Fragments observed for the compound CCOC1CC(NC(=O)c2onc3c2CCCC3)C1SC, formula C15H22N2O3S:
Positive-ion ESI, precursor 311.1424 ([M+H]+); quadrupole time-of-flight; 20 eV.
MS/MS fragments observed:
68.050 20
124.076 18
150.056 51
198.059 25
217.098 78
265.101 100
311.142 9
CCS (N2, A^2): 175.6
